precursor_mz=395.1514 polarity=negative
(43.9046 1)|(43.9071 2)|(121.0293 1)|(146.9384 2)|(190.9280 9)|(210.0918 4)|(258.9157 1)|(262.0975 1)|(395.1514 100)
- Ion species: [M-H]-
- Formulas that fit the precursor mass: C24H20N4O2 (+0.1 ppm), C16H21F5N4O2 (+0.5 ppm), C18H26Cl2N6 (-2.3 ppm); 63 CHNOPSFCl formulas within 5 ppm
- Chemical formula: C24H20N4O2
- Annotated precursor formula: C24H19N4O2-
- Groups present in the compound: amide; benzene ring; pyrazole
- 2D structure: Cc1ccccc1NC(=O)c1cnn(-c2ccccc2)c1NC(=O)c1ccccc1
- MS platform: Orbitrap ID-X
- Which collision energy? NCE 20
